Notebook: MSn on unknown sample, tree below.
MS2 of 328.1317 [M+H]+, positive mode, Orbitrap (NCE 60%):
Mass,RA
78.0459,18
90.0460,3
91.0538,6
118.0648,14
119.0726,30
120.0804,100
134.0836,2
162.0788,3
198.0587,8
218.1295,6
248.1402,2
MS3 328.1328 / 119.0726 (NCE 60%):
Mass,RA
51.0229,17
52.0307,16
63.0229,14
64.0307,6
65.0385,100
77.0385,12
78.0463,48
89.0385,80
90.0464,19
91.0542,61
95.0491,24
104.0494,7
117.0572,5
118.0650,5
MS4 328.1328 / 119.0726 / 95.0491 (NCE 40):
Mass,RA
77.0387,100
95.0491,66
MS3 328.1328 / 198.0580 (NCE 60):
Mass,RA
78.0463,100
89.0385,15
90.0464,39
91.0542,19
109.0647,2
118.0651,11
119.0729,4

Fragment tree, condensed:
C14H22N3O4S+, minus C6H13N2O4S gives C8H9N+
C14H22N3O4S+, minus C5H10N2O2 gives C9H12NO2S+
What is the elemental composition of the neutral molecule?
C14H21N3O4S
SMILES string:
CN(c1cccc(CNC(=O)NC2(C)COC2)c1)S(C)(=O)=O
